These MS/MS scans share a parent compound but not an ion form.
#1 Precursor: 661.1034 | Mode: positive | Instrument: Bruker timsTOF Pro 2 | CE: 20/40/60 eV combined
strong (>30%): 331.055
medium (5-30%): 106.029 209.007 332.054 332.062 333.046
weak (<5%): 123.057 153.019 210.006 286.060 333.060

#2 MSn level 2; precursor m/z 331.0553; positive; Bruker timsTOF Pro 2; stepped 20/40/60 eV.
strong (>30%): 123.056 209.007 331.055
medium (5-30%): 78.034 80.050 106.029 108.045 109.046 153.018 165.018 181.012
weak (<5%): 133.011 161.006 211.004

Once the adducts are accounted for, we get 330.0481 from 661.1034 as [2M+H]+, 330.0480 from 331.0553 as [M+H]+.
1. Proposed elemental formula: C16H11FN2O3S
2. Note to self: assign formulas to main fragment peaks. from the [M+H]+ precursor, 209.007 C10H6FO2S+; 153.018 C8H6FS+; 109.046 C7H6F+; 80.050 C5H6N+; 78.034 C5H4N+
3. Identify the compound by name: 4-fluoro-3-{[(pyridin-3-yl)formamido]methyl}-1-benzothiophene-2-carboxylic acid
4. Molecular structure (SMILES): Fc1cccc2sc(C(=O)O)c(CNC(=O)c3cccnc3)c12
